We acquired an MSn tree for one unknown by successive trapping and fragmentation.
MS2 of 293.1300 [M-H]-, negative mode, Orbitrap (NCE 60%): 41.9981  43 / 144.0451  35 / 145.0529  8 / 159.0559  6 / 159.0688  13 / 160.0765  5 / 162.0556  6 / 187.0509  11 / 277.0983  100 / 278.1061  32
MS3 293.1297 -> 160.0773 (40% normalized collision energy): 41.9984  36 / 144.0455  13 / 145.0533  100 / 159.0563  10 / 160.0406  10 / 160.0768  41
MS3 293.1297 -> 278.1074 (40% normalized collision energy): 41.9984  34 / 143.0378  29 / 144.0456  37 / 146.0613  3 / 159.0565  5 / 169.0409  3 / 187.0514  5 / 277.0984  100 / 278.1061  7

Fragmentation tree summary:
C18H17N2O2- -(C8H7NO)-> C10H10NO-
C18H17N2O2- -(CH3)-> C17H14N2O2-
FORMULA: C18H18N2O2
SMILES: CC1(C)C(=O)Nc2cc(C(=O)NCc3ccccc3)ccc21
